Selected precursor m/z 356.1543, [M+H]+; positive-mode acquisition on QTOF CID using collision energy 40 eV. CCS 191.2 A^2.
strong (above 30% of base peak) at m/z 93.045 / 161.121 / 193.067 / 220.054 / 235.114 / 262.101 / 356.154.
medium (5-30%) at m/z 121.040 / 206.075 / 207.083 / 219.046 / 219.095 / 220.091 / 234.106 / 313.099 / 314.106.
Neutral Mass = 355.1467
Precursor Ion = C18H22N5OS+
Fragments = 313.099 C15H15N5OS+; 262.101 C13H16N3OS+; 220.054 C10H10N3OS+; 121.040 C6H5N2O+; 93.045 C5H5N2+
Formula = C18H21N5OS
Rdbe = 11
Groups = amide, thiazole
Smiles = CCCn1c(C)cc(-c2csc(NC(=O)c3cnc(C)cn3)n2)c1C
